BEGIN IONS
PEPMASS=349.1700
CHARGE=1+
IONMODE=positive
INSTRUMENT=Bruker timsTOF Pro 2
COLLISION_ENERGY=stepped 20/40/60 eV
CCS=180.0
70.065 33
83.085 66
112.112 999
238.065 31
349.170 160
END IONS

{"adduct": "[M+H]+", "formula": "C17H24N4O2S", "smiles": "CC1CCNCCC1Nc1cnn(-c2ccccc2S(C)(=O)=O)c1", "name": "N-[1-(2-methanesulfonylphenyl)-1H-pyrazol-4-yl]-5-methylazepan-4-amine"}
